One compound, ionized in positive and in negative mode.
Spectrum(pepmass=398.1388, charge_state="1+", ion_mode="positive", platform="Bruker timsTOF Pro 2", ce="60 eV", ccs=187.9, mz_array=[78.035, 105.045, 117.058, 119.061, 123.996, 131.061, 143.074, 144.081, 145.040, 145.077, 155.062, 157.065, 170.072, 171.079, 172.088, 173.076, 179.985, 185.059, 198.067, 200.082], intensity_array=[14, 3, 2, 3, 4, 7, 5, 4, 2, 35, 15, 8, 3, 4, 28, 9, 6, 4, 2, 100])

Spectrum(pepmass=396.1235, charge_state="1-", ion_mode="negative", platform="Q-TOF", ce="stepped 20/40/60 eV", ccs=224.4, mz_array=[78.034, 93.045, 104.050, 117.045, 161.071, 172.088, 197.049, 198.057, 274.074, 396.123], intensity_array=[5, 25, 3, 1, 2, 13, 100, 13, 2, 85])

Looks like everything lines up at 397.1315 from 398.1388 as [M+H]+; 397.1308 from 396.1235 as [M-H]- neutral.
1. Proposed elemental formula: C20H20ClN5O2
2. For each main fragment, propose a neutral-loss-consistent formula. from the [M-H]- precursor, 197.049 C9H10ClN2O-, 172.088 C10H10N3-, 93.045 C5H5N2-, 78.034 C5H4N-
3. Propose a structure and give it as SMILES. CCc1c(C(=O)Nc2ccc(Cl)c(C(=O)N(C)C)c2)cnn1-c1ccccn1
